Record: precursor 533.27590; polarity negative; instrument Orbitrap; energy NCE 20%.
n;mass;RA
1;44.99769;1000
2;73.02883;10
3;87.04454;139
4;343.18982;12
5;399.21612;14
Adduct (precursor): [M+HCOO]-. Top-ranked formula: C28H40O7. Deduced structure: CCCC(=O)OC1(C(=O)COC(=O)CC)CCC2C3CCC4=CC(=O)CCC4(C)C3C(O)CC21C. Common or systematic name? Hydrocortisone buteprate.
